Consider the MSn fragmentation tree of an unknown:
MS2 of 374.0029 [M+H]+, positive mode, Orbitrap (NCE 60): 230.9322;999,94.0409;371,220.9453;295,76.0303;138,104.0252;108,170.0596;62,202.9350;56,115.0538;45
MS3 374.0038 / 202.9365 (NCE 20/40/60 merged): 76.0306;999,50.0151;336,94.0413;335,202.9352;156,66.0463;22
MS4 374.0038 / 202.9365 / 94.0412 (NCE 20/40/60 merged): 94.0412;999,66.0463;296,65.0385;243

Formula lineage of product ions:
C17H13INO+, minus C11H9NO gives C6H4I+
FORMULA: C17H12INO
SMILES: c1cc(I)ccc1C(=O)c1c[nH]cc1-c1ccccc1
